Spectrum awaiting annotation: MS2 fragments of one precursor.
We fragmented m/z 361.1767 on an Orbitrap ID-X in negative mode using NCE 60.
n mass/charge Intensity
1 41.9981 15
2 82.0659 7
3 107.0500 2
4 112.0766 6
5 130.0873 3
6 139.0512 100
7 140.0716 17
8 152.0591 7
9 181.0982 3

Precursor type [M-H]-; M(neutral) = 361.1767 + 1.0073 = 362.1840 Da.
There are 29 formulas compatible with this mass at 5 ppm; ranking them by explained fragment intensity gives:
C19H26N2O5 -0.5 ppm, 100%
C14H27ClN6O3 +1.8 ppm, 100%
C13H27N6O4P +2.3 ppm, 100%
C12H26N8O3S -2.4 ppm, 100%
C16H27FN2O6 -3.7 ppm, 100%
Rather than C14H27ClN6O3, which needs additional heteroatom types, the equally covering C19H26N2O5 is selected (-0.5 ppm, RDBE 8).
Fragment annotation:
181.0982 C9H13N2O2-, loss of C10H12O3
152.0591 C7H8N2O2-, loss of C12H17O3
140.0716 C7H10NO2-, loss of C12H15NO3
139.0512 C6H7N2O2-, loss of C13H18O3
112.0766 C6H10NO-, loss of C13H15NO4
82.0659 C5H8N-, loss of C14H17NO5
41.9981 CNO-, loss of C18H25NO4; cyanate
Which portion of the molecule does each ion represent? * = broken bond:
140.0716 *C(=O)NC(CC(C)C)C(*)=O
139.0512 *NC(=O)C1CCCN1C(*)=O
82.0659 *NC(*)CC(C)C
Matched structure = Prolylleucine, C19H26N2O5, CC(C)CC(NC(=O)C1CCCN1C(=O)OCc1ccccc1)C(=O)O
